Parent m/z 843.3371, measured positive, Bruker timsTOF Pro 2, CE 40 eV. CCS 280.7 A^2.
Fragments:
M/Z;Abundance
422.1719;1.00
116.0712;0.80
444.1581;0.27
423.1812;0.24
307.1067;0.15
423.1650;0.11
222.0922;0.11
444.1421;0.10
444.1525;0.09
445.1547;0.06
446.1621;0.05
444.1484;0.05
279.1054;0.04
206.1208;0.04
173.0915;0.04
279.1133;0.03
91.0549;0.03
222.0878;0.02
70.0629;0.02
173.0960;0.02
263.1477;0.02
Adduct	[2M+H]+
Formula	C23H23N3O5
Diagnostic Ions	91.0549 = benzyl/tropylium
Smiles	O=C(O)C1CCCN1C(=O)CNC(=O)C1c2ccccc2C(=O)N1Cc1ccccc1
